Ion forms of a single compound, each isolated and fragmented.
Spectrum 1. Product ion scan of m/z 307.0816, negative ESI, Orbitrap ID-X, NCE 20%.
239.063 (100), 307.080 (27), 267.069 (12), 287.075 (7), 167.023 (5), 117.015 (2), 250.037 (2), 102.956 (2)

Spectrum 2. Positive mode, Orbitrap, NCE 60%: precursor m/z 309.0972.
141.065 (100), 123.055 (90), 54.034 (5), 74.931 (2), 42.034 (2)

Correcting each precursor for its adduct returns 308.0889 from 307.0816 as [M-H]-; 308.0899 from 309.0972 as [M+H]+.
1. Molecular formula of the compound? C11H12F4N4O2
2. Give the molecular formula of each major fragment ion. from the [M-H]- precursor, 287.075 C11H10F3N4O2-; 267.069 C11H9F2N4O2-; 167.023 C5H3F4N2-
3. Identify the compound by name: [3,5-bis(difluoromethyl)-5-hydroxy-4,5-dihydro-1H-pyrazol-1-yl](1,5-dimethyl-1H-pyrazol-3-yl)methanone
4. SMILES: N1(C(=O)c2cc(C)n(C)n2)N=C(C(F)F)CC1(O)C(F)F
